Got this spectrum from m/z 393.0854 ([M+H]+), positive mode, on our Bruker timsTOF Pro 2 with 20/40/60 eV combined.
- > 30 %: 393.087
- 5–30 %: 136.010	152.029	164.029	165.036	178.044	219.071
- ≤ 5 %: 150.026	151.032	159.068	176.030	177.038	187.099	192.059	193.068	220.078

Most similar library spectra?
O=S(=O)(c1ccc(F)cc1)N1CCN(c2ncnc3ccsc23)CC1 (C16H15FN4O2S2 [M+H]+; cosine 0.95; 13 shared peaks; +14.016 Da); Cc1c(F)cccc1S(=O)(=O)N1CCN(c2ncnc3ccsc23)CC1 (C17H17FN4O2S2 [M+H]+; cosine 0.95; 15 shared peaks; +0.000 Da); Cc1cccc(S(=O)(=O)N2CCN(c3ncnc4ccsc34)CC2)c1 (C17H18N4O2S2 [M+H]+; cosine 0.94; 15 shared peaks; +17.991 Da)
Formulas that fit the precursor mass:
C17H17FN4O2S2 (+1.1 ppm), C14H24ClF2O4PS (-2.1 ppm), C10H14F2N10OS2 (+5.0 ppm); 205 CHNOPSFCl formulas within 10 ppm
Composition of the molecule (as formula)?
C17H17FN4O2S2
Total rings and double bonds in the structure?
11
Best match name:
1-(2-fluoro-3-methylbenzenesulfonyl)-4-{thieno[3,2-d]pyrimidin-4-yl}piperazine
Which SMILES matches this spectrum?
Cc1cccc(S(=O)(=O)N2CCN(c3ncnc4ccsc34)CC2)c1F
